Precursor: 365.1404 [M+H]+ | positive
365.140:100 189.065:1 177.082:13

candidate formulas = C13H25N4O4PS (-0.8 ppm), C20H17FN4O2 (-1.2 ppm), C13H14F2N10O (+3.1 ppm), C15H20N6O3S (+3.7 ppm); 52 CHNOPSFCl formulas within 5 ppm
formula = C20H17FN4O2
smiles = Cn1nc(-c2ccc(F)cc2)cc1C(=O)Nc1ccc2c(c1)C(=O)NCC2
instrument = Orbitrap ID-X
collision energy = NCE 20%
